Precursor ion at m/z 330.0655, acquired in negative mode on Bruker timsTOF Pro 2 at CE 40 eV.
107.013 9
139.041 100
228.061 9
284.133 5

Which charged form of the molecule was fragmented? [M-H]-. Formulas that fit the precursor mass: C13H17NO7S (+0.6 ppm), C10H15ClN7O2P (+4.3 ppm), C10H21NO7S2 (-9.6 ppm); 75 CHNOPSFCl formulas within 10 ppm. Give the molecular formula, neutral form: C13H17NO7S. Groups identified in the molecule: carboxylic acid, ester, methoxy, sulfonamide, piperidine, furan. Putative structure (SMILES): COC(=O)c1cc(S(=O)(=O)N2CCCCC2C(=O)O)oc1C.
